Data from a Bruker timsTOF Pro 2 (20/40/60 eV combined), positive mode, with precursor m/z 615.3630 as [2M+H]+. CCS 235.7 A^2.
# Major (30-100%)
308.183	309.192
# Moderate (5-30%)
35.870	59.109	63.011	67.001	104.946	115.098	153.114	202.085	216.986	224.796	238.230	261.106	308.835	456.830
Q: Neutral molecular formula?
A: C17H25NO4
Q: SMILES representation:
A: CC(C)C(C)C(=O)N1CCC(Cc2occc2C(=O)O)CC1
Q: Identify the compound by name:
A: 2-{[1-(2,3-dimethylbutanoyl)piperidin-4-yl]methyl}furan-3-carboxylic acid
